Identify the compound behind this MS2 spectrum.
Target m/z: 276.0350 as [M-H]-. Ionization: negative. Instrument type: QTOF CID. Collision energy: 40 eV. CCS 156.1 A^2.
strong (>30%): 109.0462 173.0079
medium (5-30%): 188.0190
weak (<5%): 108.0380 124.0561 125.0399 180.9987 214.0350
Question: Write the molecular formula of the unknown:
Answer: C10H12FNO5S
Question: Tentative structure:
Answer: OC(=O)C(CO)NS(=O)(=O)c1ccc(F)c(C)c1
